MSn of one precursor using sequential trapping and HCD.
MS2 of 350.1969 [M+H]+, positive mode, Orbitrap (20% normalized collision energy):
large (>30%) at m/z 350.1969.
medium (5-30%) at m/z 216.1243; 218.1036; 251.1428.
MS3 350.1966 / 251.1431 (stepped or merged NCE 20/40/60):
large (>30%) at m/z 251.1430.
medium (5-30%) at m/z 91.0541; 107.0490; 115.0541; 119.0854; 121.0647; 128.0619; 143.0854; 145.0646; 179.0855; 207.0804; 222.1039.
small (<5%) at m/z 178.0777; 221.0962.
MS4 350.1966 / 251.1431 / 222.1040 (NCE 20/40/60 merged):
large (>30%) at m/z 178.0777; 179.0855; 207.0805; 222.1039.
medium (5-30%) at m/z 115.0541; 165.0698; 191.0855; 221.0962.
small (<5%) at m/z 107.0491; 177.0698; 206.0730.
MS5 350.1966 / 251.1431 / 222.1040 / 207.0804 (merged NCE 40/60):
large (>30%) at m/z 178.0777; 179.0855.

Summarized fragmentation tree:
C20H24N5O+, minus C2H5N5 gives C18H19O+, minus C2H5 gives C16H14O+, minus CH3 gives C15H11O+
{"formula": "C20H23N5O", "smiles": "c1ccc(OC)c(C2CC(c3ccc(CC)cc3)Nc3nc(N)nn32)c1", "name": "5-(4-ethylphenyl)-7-(2-methoxyphenyl)-4,5,6,7-tetrahydro[1,2,4]triazolo[1,5-a]pyrimidin-2-ylamine"}
